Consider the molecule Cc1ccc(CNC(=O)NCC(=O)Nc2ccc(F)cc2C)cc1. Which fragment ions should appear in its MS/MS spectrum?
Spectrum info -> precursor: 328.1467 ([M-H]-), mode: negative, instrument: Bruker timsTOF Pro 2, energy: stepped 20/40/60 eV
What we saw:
       idx        M/Z  rel. int.
         1   124.0565       45.5
         2   134.0396        4.1
         3   163.0683       14.5
         4   181.0780      100.0
         5   203.0818       20.0
         6   203.0881        2.7
